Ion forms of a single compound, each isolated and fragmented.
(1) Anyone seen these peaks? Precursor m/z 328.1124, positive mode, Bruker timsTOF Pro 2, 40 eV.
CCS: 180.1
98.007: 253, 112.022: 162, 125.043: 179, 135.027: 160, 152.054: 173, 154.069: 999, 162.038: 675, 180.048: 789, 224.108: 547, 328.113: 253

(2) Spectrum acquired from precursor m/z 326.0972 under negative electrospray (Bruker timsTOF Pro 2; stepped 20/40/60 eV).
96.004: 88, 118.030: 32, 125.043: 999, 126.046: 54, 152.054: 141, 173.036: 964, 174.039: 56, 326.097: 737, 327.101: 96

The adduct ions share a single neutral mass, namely 327.1051 from 328.1124 as [M+H]+, 327.1045 from 326.0972 as [M-H]-.
{"formula": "C17H17N3O2S", "fragments": "from the [M-H]- precursor, 173.036 C9H5N2O2-; 152.054 C8H10NS-; 118.030 C7H4NO-; 96.004 C5H4S-", "smiles": "O=C(Nc1ccc2c(c1)C(=O)NC2)c1scnc1C1CCCC1"}
